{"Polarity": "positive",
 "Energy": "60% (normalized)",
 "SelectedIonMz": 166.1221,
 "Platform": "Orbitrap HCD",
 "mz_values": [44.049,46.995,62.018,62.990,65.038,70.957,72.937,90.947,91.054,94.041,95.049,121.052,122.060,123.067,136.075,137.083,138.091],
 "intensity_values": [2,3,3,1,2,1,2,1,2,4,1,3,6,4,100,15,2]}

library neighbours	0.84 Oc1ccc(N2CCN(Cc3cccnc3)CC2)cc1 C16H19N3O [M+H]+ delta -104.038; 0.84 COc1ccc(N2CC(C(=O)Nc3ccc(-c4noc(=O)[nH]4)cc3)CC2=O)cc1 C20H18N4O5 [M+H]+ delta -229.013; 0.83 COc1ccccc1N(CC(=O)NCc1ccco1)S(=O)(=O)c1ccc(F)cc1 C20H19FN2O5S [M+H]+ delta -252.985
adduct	[M]+
formula	C10H16NO+
class	Benzene and substituted derivatives / Aniline and substituted anilines
groups	phenol, quaternary ammonium, benzene ring
smiles	CC[N+](C)(C)c1cccc(O)c1
name	edrophonium
